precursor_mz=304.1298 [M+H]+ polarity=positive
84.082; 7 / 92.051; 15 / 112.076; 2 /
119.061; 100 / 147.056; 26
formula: C15H17N3O4
fragments: 147.056 C8H7N2O+; 119.061 C7H7N2+; 92.051 C6H6N+
smiles: O=C(O)C1CCCN(C(=O)Cn2c(=O)[nH]c3ccccc32)C1
instrument: Bruker timsTOF Pro 2
collision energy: 60 eV
ccs: 166.5
